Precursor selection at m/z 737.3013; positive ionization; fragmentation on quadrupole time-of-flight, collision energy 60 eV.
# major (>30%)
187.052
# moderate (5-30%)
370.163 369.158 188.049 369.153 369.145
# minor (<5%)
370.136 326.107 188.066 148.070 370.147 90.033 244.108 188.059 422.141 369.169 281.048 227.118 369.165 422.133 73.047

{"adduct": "[2M+H]+", "formula": "C17H19F3N4O2", "groups": "amide, tertiary amine, benzene ring, trifluoromethyl", "smiles": "Cc1nnc(-c2ccc(C(=O)N3CCCN(CC(F)(F)F)CC3)cc2)o1"}
